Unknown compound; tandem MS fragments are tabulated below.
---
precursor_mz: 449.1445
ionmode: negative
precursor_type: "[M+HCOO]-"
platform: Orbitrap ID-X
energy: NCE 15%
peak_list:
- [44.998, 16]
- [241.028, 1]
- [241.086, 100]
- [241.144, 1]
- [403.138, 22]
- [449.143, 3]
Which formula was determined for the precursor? C22H25O10-. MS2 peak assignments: 403.138 C21H23O8-; 241.086 C15H13O3-; 44.998 CHO2-. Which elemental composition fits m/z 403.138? C21H23O8-. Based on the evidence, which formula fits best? C21H24O8. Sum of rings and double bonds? 10. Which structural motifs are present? phenol, alcohol, methoxy, glycoside, benzene ring. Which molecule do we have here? Pinostilbenoside. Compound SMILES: COc1cc(O)cc(C=Cc2ccc(OC3OC(CO)C(O)C(O)C3O)cc2)c1.
